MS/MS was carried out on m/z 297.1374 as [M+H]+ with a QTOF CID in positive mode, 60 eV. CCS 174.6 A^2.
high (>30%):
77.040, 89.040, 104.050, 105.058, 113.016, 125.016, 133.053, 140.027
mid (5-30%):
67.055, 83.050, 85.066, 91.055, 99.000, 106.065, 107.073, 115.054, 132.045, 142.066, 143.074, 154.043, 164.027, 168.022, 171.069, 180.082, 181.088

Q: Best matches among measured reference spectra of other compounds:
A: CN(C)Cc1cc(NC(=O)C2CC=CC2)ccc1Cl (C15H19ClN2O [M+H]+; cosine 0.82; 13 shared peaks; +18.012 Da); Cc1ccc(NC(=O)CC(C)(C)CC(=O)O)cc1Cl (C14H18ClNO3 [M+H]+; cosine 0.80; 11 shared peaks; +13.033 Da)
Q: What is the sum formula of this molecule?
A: C15H21ClN2O2
Q: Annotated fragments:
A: 140.027 C7H7ClN+, 125.016 C7H6Cl+, 113.016 C6H6Cl+
Q: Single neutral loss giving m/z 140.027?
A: C8H15NO2
Q: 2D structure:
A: CN(C)Cc1cc(NC(=O)C2CCCOC2)ccc1Cl
Q: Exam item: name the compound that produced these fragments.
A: N-{4-chloro-3-[(dimethylamino)methyl]phenyl}oxane-3-carboxamide
